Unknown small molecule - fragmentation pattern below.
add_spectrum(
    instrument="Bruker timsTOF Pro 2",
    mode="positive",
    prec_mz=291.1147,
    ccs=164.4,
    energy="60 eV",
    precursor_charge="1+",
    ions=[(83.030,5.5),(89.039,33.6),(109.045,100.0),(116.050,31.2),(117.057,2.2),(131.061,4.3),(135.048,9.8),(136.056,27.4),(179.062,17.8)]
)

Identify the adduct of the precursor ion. [M+H]+. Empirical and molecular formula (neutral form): C15H15FN2O3. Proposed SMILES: O=C(Nc1nc(-c2ccccc2F)co1)C1CCOCC1.
